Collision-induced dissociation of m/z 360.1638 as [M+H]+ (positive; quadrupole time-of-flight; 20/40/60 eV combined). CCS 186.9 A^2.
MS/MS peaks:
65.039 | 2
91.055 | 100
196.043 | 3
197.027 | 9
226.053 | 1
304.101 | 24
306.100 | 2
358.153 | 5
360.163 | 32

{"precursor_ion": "C20H26NO3S+", "fragments": "304.101 C16H18NO3S+; 197.027 C9H9O3S+; 91.055 C7H7+", "formula": "C20H25NO3S", "smiles": "c1(CN(C(=O)c2ccc(C)c(S(C)(=O)=O)c2)C(C)CC)ccccc1"}
